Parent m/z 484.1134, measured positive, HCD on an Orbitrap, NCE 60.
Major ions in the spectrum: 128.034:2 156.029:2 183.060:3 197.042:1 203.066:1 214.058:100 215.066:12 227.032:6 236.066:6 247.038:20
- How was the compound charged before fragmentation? [M+H]+
- Possible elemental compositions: C24H19F2N3O4S (-0.6 ppm), C17H23ClFN3O10 (+1.1 ppm), C26H20ClF2NO4 (+2.5 ppm), C12H23ClF5N3O9 (+3.8 ppm), C16H23F5NO8P (-4.2 ppm); 200 CHNOPSFCl formulas within 5 ppm
- What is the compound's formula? C24H19F2N3O4S
- Assign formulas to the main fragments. 247.038 C14H9F2S+; 227.032 C14H8FS+; 183.060 C13H8F+
- Inferred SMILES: O=C1c2c(O)c(=O)ccn2N(C2c3ccccc3SCc3c2ccc(F)c3F)C2COCCN12
- Compound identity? Baloxavir
